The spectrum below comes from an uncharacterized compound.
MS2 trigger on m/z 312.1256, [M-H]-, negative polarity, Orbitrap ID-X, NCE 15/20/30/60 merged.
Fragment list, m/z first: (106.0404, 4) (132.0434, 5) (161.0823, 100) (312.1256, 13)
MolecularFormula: C16H16FN5O
Name: 3-{2-ETHYL-[1,2,4]TRIAZOLO[1,5-A]PYRIDIN-8-YL}-1-[(4-FLUOROPHENYL)METHYL]UREA
Propose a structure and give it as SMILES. c1(F)ccc(CNC(=O)Nc2cccn3nc(CC)nc23)cc1
